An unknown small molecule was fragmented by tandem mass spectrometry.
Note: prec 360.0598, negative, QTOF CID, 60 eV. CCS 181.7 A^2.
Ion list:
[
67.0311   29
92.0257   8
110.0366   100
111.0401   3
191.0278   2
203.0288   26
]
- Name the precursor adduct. [M-H]-
- Write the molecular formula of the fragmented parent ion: C15H14N5O2S2-
- What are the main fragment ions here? 203.0288 C10H7N2OS-, 110.0366 C4H4N3O-, 92.0257 C4H2N3-, 67.0311 C3H3N2-
- Peak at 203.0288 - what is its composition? C10H7N2OS-
- Formula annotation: C15H15N5O2S2
- Number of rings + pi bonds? 11
- Enter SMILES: NC(=O)c1cnn(CCc2nc3sc4c(c3c(=O)[nH]2)CCSC4)c1
